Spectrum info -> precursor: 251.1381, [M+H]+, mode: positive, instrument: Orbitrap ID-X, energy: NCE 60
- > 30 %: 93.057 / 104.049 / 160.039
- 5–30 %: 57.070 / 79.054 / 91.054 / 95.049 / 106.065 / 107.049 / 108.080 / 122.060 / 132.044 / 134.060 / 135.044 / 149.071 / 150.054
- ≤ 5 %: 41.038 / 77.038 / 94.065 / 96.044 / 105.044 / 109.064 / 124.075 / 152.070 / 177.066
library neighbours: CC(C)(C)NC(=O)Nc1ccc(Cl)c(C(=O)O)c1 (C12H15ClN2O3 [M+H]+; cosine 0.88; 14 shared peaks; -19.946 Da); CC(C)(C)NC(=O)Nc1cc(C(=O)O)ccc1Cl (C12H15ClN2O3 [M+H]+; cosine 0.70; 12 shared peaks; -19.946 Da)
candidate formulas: C8H19ClN6O (-0.3 ppm), C13H21ClF2 (+3.4 ppm), C13H18N2O3 (-3.7 ppm); 5 CHNOPSFCl formulas within 5 ppm
formula: C13H18N2O3
fragments: 160.039 C9H6NO2+; 150.054 C8H8NO2+; 108.080 C7H10N+; 107.049 C7H7O+; 106.065 C7H8N+; 104.049 C7H6N+; 93.057 C6H7N+; 57.070 C4H9+
diagnostic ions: 57.070 = butyl cation
smiles: Cc1ccc(C(=O)O)cc1NC(=O)NC(C)(C)C
